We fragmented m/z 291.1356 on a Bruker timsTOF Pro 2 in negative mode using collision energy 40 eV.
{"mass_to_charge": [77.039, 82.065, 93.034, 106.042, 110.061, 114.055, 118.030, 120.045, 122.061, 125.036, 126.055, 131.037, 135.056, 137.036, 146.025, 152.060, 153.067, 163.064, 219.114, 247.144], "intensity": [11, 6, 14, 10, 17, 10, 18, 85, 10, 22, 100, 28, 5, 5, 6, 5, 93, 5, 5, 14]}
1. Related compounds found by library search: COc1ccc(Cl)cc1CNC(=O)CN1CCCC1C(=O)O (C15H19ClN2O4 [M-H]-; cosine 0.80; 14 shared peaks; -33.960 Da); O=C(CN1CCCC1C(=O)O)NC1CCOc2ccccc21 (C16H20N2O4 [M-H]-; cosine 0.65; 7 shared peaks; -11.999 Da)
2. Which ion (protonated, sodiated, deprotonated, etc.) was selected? [M-H]-
3. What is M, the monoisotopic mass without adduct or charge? 292.1423
4. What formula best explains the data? C15H20N2O4
5. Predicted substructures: carboxylic acid, amide, methoxy, tertiary amine, benzene ring, pyrrolidine
6. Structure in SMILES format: COc1ccccc1CNC(=O)CN1CCCC1C(=O)O
7. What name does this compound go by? 1-({[(2-methoxyphenyl)methyl]carbamoyl}methyl)pyrrolidine-2-carboxylic acid
